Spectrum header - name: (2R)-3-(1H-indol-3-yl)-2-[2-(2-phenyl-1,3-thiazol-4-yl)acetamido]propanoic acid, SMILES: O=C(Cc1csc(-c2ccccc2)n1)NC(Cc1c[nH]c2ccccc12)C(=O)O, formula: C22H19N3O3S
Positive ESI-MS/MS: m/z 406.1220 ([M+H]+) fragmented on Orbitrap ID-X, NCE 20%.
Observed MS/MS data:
m/z | Rel. Int. | label
----- | ----- | -----
231.0649 | 100 | 
406.1213 | 46 | C22H20N3O3S+
360.1162 | 34 | C21H18N3OS+
220.0423 | 27 | 
159.0915 | 24 | C10H11N2+
342.1051 | 17 | C21H16N3S+
202.0314 | 13 | C11H8NOS+
